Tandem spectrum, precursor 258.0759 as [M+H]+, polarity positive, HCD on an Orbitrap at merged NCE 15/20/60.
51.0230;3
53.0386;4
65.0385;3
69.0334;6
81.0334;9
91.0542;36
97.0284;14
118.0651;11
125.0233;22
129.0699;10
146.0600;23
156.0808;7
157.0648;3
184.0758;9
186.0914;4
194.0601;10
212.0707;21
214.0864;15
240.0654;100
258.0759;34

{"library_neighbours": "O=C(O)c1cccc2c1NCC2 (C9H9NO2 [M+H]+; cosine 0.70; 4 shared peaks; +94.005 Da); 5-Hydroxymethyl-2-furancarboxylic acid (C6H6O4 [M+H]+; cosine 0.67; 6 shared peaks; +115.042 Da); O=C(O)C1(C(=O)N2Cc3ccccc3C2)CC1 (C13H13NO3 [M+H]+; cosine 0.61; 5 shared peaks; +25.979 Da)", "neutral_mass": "257.0688", "formula": "C14H11NO4", "fragments": "240.0654 C14H10NO3+, 214.0864 C13H12NO2+, 212.0707 C13H10NO2+, 146.0600 C9H8NO+, 125.0233 C6H5O3+, 118.0651 C8H8N+, 97.0284 C5H5O2+, 91.0542 C7H7+", "groups": "carboxylic acid, lactam, benzene ring, furan", "smiles": "O=C1Cc2ccccc2N1Cc1ccoc1C(=O)O", "name": "3-[(2-oxo-2,3-dihydro-1H-indol-1-yl)methyl]furan-2-carboxylic acid"}
